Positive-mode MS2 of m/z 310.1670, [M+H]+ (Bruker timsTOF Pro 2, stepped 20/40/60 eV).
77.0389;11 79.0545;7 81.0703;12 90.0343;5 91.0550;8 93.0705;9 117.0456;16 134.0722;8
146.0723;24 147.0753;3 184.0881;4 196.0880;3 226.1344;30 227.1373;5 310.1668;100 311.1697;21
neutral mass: 309.1590
formula: C17H19N5O
precursor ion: C17H20N5O+
fragments: 226.1344 C14H16N3+, 146.0723 C8H8N3+, 117.0456 C7H5N2+
groups: nitrile; pyridine; pyrrolidine
smiles: C1CC2CN(c3ccc(C#N)c(C)n3)CC2(c2nc(C)no2)C1
